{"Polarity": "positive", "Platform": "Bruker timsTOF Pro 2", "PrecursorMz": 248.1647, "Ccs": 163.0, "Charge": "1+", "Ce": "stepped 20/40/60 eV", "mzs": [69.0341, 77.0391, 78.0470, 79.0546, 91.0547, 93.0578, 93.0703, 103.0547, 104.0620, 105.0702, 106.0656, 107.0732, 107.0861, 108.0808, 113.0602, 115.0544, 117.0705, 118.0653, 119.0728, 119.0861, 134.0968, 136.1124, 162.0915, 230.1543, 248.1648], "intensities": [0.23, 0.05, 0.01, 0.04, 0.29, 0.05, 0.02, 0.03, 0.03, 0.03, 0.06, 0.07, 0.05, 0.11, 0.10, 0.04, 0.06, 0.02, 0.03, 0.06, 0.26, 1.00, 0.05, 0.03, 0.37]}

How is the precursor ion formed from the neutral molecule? [M+H]+
MONOISOTOPIC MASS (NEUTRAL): 247.1572
Any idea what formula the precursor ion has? C15H22NO2+
Top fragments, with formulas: 136.1124 C9H14N+, 134.0968 C9H12N+, 108.0808 C7H10N+, 91.0547 C7H7+, 69.0341 C4H5O+
What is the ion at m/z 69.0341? C4H5O+
What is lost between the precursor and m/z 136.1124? C6H8O2
Any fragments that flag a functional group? 91.0547 = benzyl/tropylium, 77.0391 = phenyl
Elemental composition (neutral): C15H21NO2
Rings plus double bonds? 6
Which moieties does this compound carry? amide, benzene ring
Name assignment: N-(3-ethyl-4-methylphenyl)-2-[(3R)-oxolan-3-yl]acetamide
Elucidated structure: CCc1cc(NC(=O)CC2CCOC2)ccc1C
